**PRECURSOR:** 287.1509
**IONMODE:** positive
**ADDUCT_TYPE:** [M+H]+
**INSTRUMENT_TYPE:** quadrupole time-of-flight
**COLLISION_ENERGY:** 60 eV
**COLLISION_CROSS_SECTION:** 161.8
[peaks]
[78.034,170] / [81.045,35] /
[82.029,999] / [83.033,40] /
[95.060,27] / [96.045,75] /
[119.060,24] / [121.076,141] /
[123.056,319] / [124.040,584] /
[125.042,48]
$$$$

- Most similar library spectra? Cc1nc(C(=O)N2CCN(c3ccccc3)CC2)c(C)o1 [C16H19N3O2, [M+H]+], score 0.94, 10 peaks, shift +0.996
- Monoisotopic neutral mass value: 286.1430
- what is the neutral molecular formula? C15H18N4O2
- Product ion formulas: 124.040 C6H6NO2+; 123.056 C6H7N2O+; 121.076 C7H9N2+; 82.029 C4H4NO+; 78.034 C5H4N+
- Predicted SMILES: Cc1nc(C(=O)N2CCN(c3ccccn3)CC2)c(C)o1
